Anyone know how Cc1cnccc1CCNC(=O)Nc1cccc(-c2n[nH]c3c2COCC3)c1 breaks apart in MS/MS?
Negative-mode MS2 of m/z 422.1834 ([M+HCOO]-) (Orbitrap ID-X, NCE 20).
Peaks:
- 30-100%: 214.0981,257.1041,376.1779
- 5-30%: 41.9981
- 0-5%: 44.9978
